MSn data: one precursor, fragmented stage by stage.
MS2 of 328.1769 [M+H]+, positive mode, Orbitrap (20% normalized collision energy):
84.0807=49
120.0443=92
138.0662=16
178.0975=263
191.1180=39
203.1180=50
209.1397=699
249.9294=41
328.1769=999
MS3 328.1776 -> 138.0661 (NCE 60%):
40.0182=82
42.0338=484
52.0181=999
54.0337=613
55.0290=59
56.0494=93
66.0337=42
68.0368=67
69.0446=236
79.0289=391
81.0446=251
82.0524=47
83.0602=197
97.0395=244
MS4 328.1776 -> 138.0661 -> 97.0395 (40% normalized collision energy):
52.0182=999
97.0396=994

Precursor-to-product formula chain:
C17H22N5O2+ -(C11H14N2O)-> C6H8N3O+ -(C2H3N)-> C4H5N2O+
1. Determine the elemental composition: C17H21N5O2
2. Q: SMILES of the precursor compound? COc1nccnc1N1CCC(N(C)C(=O)Cc2cccnc2)C1
